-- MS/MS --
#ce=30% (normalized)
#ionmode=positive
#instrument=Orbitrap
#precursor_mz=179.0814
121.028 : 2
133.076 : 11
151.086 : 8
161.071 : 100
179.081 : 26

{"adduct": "[M+H]+", "formula": "C9H10N2O2", "fragments": "161.071 C9H9N2O+; 151.086 C8H11N2O+; 133.076 C8H9N2+", "groups": "carboxylic acid, pyridine", "smiles": "Nc1ncc2c(c1C(=O)O)CCC2"}
